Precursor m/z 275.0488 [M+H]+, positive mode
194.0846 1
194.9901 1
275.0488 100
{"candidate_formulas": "C13H7F5O (-0.7 ppm), C13H10N2O3S (+1.1 ppm), C12H12ClFO4 (+2.6 ppm), C10H8F6O2 (-4.8 ppm); 24 CHNOPSFCl formulas within 5 ppm", "formula": "C13H10N2O3S", "precursor_ion": "C13H11N2O3S+", "groups": "sulfonic acid, benzene ring, imidazole", "name": "Ensulizole", "smiles": "c12cc(S(=O)(=O)O)ccc1nc(-c1ccccc1)[nH]2", "instrument": "Orbitrap ID-X", "collision_energy": "NCE 20%"}
